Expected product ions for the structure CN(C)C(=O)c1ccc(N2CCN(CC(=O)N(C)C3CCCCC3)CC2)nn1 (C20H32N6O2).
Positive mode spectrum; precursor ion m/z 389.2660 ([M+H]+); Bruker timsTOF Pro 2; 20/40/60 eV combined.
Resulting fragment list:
x=389.267 I=100 annotation=C20H33N6O2+
x=193.109 I=87 annotation=C9H13N4O+
x=248.151 I=45 annotation=C12H18N5O+
x=219.124 I=35 annotation=C11H15N4O+
x=72.044 I=23 annotation=C3H6NO+
x=82.065 I=9 annotation=C5H8N+
x=167.093 I=8 annotation=C7H11N4O+
x=344.209 I=8 annotation=C18H26N5O2+
Collision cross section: 209.1
